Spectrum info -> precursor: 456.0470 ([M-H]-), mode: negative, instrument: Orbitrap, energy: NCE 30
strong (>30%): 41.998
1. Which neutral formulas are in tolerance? C13H17FN3O12P (+1.9 ppm), C18H20ClN3O5S2 (+2.2 ppm), C18H14F3N3O6S (-2.8 ppm); 175 CHNOPSFCl formulas within 5 ppm
2. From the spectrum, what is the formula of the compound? C18H14F3N3O6S
3. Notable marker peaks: 41.998 = cyanate
4. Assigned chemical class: Diphenylethers
5. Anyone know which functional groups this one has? sulfone; benzene ring; trifluoromethyl
6. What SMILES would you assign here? Cc1cc(-n2c(=O)[nH]c(=O)n(C)c2=O)ccc1Oc1ccc(S(=O)(=O)C(F)(F)F)cc1
7. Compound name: Ponazuril
